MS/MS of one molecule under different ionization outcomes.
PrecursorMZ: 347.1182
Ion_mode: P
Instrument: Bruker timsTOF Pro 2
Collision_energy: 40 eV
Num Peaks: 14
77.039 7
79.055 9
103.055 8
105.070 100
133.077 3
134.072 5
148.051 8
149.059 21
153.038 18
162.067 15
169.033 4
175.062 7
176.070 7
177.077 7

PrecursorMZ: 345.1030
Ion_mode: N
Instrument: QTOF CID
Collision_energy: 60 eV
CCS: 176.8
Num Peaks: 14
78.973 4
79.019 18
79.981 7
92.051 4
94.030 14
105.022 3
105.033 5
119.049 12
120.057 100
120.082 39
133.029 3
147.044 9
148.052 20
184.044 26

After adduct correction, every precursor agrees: 346.1109 from 347.1182 as [M+H]+, 346.1103 from 345.1030 as [M-H]-.
formula: C16H18N4O3S
fragments: from the [M-H]- precursor, 184.044 C8H10NO2S-, 148.052 C7H6N3O-, 120.057 C6H6N3-, 79.981 H2NO2S-, 78.973 HNO2S-
smiles: Cc1ccc(S(=O)(=O)NCCc2nnc(-c3ccco3)[nH]2)cc1C
